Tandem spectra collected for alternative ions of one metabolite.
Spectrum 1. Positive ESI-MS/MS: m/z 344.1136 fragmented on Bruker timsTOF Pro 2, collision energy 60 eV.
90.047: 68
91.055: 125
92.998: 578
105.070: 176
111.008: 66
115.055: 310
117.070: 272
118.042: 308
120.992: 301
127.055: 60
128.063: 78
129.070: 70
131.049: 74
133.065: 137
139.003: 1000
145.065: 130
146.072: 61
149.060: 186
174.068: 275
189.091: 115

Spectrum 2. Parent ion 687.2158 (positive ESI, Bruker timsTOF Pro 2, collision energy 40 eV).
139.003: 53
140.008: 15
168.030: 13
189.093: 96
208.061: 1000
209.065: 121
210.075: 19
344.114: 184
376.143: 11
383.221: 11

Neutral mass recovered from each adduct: 343.1063 from 344.1136 as [M+H]+, 343.1043 from 687.2158 as [2M+H]+.
Molecular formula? C18H17NO6
Major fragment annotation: from the [2M+H]+ precursor, 344.114 C18H18NO6+, 208.061 C10H10NO4+, 189.093 C12H13O2+, 139.003 C6H3O4+
In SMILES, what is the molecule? O=C(O)c1coc(C(=O)N2CCCC2c2ccc3c(c2)OCCO3)c1
